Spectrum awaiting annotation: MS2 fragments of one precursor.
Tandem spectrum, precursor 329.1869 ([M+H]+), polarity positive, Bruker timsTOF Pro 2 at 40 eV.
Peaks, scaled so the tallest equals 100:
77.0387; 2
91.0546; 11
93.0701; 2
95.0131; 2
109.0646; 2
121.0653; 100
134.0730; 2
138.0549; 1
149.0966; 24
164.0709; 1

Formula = C19H24N2O3
Smiles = COc1ccc(C(C)CN2CCN(C(=O)c3ccco3)CC2)cc1
